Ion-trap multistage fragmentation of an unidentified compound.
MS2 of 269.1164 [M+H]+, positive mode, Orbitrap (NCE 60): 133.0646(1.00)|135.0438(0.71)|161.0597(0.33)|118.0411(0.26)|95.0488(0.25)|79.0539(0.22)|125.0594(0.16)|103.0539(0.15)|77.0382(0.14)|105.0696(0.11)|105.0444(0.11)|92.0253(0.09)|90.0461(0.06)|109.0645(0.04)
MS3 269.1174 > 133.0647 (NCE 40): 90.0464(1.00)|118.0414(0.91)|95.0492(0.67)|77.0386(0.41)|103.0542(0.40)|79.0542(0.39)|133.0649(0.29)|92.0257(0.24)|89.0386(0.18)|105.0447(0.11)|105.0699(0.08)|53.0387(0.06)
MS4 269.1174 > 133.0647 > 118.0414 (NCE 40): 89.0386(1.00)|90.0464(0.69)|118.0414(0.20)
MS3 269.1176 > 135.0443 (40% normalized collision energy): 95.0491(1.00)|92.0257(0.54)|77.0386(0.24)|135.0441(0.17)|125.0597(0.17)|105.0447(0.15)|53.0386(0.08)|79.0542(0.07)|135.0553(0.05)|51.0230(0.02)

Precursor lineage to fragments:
C17H17O3+ -(C8H8O2)-> C9H9O+ -(CH3)-> C8H6O+
C17H17O3+ -(C9H10O)-> C8H7O2+
Formula:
C17H16O3
What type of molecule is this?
Chalcones and dihydrochalcones
Molecular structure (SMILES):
COc1ccc(C=CC(=O)c2ccc(OC)cc2)cc1
Q: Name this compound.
4,4'-Dimethoxychalcone
